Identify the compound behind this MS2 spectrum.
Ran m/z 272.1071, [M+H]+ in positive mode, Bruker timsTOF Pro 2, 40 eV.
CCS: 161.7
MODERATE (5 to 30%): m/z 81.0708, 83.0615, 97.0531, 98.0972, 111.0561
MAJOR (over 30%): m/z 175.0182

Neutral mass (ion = [M+H]+): 272.1071 - 1.0073 = 271.0998 Da.
Accurate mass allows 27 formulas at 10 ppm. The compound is C11H17N3O3S (+2.8 ppm, 5 rings plus double bonds).
Key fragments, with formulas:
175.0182 C5H7N2O3S+, loss of C6H11N
111.0561 C5H7N2O+, loss of C6H11NO2S
98.0972 C6H12N+, loss of C5H6N2O3S
97.0531 C5H7NO+, loss of C6H11N2O2S
81.0708 C6H9+, loss of C5H9N3O3S
Substructures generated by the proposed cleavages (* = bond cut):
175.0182 *S(=O)(=O)NCc1ocnc1C
111.0561 *NCc1ocnc1C
98.0972 *N1CC2CCC1C2
97.0531 *Cc1ocnc1C
Everything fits Cc1ncoc1CNS(=O)(=O)N1CC2CCC1C2, a C11H17N3O3S molecule.
